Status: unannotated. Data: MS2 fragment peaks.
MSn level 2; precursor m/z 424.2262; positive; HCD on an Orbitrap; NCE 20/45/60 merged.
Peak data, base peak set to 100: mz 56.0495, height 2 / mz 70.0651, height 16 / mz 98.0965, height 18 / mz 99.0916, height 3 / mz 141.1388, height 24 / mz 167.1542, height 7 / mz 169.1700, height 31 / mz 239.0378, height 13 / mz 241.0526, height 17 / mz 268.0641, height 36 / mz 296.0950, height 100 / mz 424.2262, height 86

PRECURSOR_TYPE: [M+H]+. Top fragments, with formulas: 296.0950 C17H15ClN3+, 268.0641 C15H11ClN3+, 169.1700 C10H21N2+. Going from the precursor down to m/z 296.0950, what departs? C7H16N2. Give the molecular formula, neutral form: C24H30ClN5. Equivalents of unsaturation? 12. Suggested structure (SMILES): CCCN1CCN(CCCNc2nc(-c3ccc(Cl)cc3)nc3ccccc23)CC1.
